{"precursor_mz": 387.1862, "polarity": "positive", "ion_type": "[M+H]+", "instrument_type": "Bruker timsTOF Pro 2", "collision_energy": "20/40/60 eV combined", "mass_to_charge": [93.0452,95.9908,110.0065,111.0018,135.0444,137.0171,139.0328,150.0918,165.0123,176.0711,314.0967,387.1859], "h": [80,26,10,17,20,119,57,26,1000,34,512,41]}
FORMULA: C20H26N4O2S
GROUPS: amide; methoxy; tertiary amine; benzene ring; imidazole; thiazole
SMILES: CCN(CC)C(CNC(=O)c1sc2nccn2c1C)c1cccc(OC)c1
NAME: N-[2-(diethylamino)-2-(3-methoxyphenyl)ethyl]-3-methylimidazo[2,1-b][1,3]thiazole-2-carboxamide
